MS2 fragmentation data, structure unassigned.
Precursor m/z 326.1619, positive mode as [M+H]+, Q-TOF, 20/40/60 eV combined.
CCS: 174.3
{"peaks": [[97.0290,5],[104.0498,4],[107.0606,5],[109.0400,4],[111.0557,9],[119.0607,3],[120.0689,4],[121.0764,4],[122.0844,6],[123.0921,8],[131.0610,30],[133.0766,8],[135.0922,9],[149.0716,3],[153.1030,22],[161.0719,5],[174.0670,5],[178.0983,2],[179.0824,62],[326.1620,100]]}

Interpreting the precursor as [M+H]+ gives M = 326.1619 - 1.0073, i.e. 325.1546 Da.
Accurate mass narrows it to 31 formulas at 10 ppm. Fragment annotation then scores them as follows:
C14H20FN5O3 -1.2 ppm, 100%
C17H19N5O2 +2.3 ppm, 100%
C15H24N3O3P -2.8 ppm, 100%
Coverage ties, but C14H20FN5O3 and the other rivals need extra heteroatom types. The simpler C17H19N5O2 is right (+2.3 ppm; RDBE 11).
Peak-by-peak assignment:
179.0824 C9H11N2O2+, loss of C8H9N3
153.1030 C8H13N2O+, loss of C9H7N3O
135.0922 C8H11N2+, loss of C9H9N3O2
131.0610 C8H7N2+, loss of C9H13N3O2
111.0557 C5H7N2O+, loss of C12H13N3O
The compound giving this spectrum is (2R,3R)-N-[(1H-1,3-benzodiazol-2-yl)methyl]-2-(1-methyl-1H-imidazol-2-yl)oxolane-3-carboxamide, C17H19N5O2, SMILES Cn1ccnc1C1OCCC1C(=O)NCc1nc2ccccc2[nH]1.
Isomeric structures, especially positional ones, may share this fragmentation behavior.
